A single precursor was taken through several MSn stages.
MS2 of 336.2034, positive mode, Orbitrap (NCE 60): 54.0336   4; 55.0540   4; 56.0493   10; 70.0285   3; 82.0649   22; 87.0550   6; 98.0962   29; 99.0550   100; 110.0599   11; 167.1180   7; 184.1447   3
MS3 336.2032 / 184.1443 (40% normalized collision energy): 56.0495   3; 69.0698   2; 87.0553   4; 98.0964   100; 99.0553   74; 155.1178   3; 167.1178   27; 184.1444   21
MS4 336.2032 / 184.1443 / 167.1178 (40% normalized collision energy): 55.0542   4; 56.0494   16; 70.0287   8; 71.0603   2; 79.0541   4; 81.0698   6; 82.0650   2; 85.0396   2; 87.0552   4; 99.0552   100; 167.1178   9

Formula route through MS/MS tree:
C16H26N5O3+, minus C7H8N2O2 gives C9H18N3O+, minus H3N gives C9H15N2O+
Identify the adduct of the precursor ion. [M+H]+. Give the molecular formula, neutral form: C16H25N5O3. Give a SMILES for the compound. CCc1nc(CNC(=O)N2CCC(CN3CCNC3=O)CC2)co1. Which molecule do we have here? N-[(2-ethyl-1,3-oxazol-4-yl)methyl]-4-[(2-oxoimidazolidin-1-yl)methyl]piperidine-1-carboxamide.
